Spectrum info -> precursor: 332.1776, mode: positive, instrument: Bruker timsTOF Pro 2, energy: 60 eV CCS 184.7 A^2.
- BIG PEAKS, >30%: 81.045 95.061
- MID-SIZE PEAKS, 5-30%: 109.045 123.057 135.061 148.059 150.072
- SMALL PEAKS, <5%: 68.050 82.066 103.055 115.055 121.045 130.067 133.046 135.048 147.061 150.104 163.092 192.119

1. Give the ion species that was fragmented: [M+H]+
2. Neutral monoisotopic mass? 331.1696
3. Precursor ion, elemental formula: C18H23FN3O2+
4. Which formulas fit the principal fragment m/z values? 163.092 C11H12F+; 150.072 C9H9FN+; 135.061 C9H8F+; 133.046 C9H6F+; 109.045 C7H6F+
5. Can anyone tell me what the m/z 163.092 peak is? C11H12F+
6. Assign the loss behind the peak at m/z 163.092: C7H11N3O2
7. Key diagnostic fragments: 109.045 = fluorobenzyl
8. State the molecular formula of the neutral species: C18H22FN3O2
9. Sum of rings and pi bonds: 9
10. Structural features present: amide; alcohol; benzene ring; piperidine; imidazole; aryl fluoride
11. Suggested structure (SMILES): C1CC(O)(Cc2ccccc2F)CCN1C(=O)CCc1cnc[nH]1
